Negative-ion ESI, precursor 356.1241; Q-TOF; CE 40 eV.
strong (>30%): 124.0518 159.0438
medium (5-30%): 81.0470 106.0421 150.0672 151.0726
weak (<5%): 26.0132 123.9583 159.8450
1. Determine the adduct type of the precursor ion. [M+HCOO]-
2. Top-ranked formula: C15H16F3N3O
3. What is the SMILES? c1(C(F)(F)F)ccccc1CC(C)NC(=O)Cc1ncc[nH]1
4. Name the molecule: 2-(1H-imidazol-2-yl)-N-{1-[2-(trifluoromethyl)phenyl]propan-2-yl}acetamide
